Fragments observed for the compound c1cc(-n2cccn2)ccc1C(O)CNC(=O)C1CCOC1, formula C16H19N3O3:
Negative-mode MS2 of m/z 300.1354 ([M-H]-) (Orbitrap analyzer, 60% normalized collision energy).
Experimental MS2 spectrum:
LARGE (above 30% of base peak): 41.998 [CNO-]	96.045 [C5H6NO-]	98.060 [C5H8NO-]	108.045 [C6H6NO-]	126.055 [C6H8NO2-]	143.061 [C9H7N2-]	144.044 [C9H6NO-]
